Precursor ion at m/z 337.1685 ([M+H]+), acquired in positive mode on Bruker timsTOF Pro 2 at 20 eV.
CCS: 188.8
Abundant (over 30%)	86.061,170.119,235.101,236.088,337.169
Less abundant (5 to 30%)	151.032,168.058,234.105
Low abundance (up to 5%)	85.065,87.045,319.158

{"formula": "C18H25ClN2O2", "smiles": "CC(C)(C)C(=O)NCCCC(=O)NC1CC1c1ccccc1Cl"}
